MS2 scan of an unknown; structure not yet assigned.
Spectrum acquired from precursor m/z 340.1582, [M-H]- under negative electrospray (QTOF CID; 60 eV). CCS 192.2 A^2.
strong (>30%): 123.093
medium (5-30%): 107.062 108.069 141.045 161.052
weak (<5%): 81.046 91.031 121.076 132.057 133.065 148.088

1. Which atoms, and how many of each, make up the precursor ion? C18H19FN5O-
2. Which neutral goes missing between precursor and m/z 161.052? C9H13N3O
3. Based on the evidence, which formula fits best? C18H20FN5O
4. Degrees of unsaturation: 11
5. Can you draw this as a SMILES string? C(=O)(NCc1ccc(-n2ccnc2)c(F)c1)c1c(C)n[nH]c1C(C)C
